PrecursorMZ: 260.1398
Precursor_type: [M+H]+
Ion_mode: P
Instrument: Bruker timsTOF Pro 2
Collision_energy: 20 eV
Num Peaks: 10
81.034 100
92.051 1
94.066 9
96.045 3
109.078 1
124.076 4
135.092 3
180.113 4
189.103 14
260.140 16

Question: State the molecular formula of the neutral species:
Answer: C14H17N3O2
Question: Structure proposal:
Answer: CC(N)C(=O)N(Cc1cccnc1)Cc1ccco1
